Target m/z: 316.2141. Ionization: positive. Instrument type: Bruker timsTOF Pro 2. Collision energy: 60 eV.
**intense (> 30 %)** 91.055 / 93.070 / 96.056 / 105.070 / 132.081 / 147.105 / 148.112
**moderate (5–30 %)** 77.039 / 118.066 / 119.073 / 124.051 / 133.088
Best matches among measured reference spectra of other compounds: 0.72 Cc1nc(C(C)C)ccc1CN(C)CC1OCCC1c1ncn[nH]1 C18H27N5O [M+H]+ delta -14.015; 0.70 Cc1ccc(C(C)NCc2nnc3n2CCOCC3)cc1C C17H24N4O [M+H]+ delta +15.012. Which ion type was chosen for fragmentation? [M+H]+. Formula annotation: C17H25N5O. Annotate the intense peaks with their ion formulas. 132.081 C9H10N+; 96.056 C4H6N3+; 91.055 C7H7+. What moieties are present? amide; tertiary amine; benzene ring. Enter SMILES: CCN(Cc1ccc(CN(C)C)cc1)C(=O)CCc1nnc[nH]1.
